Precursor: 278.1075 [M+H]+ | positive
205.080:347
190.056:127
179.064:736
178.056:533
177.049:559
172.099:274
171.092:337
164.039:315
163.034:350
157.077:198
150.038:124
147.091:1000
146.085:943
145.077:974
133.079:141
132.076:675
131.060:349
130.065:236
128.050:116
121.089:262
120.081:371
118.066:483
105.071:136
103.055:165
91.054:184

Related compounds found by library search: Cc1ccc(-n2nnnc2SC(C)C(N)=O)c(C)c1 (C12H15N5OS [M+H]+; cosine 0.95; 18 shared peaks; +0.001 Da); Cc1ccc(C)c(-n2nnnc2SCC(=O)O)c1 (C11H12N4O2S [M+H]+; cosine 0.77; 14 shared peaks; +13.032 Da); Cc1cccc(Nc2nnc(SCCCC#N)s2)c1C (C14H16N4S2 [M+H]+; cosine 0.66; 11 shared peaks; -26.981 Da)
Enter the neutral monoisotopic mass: 277.0997
Formulas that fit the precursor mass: C13H21Cl2NO (+0.7 ppm), C12H15N5OS (+1.8 ppm), C7H10F3N9 (-3.3 ppm), C8H15N5O6 (-7.3 ppm), C13H16N3O2P (+8.0 ppm); 25 CHNOPSFCl formulas within 10 ppm
Candidate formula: C12H15N5OS
Proposed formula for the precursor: C12H16N5OS+
Formula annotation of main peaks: 105.071 C8H9+, 103.055 C8H7+, 91.054 C7H7+
Key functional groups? amide; thioether; benzene ring
Structure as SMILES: Cc1cccc(C)c1-n1nnnc1SC(C)C(N)=O
Substance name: 2-{[1-(2,6-dimethylphenyl)-1H-1,2,3,4-tetrazol-5-yl]sulfanyl}propanamide
MS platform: Bruker timsTOF Pro 2
Energy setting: 40 eV
CCS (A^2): 158.2
